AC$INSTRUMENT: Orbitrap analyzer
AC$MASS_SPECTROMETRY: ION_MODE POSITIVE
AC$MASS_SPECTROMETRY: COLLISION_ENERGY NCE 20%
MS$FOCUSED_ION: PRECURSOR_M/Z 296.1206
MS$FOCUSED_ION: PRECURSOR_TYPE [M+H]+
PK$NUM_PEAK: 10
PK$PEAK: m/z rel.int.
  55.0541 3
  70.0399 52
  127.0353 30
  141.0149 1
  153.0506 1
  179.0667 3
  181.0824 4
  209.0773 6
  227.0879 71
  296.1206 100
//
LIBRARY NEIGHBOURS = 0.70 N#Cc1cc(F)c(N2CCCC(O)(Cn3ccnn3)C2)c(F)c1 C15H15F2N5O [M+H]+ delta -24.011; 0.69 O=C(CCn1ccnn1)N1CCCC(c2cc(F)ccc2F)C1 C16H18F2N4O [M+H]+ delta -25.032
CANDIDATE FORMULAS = C14H15F2N3O2 (+0.3 ppm), C9H21N5O2S2 (-1.2 ppm), C15H19FNO2P (-1.4 ppm), C11H16F3N3O3 (-3.6 ppm); 17 CHNOPSFCl formulas within 5 ppm
FORMULA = C14H15F2N3O2
FRAGMENTS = 227.0879 C12H13F2O2+; 127.0353 C7H5F2+; 70.0399 C2H4N3+
GROUPS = alcohol, benzene ring, aryl fluoride
SMILES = OCC1COC(Cn2cncn2)(c2ccc(F)cc2F)C1
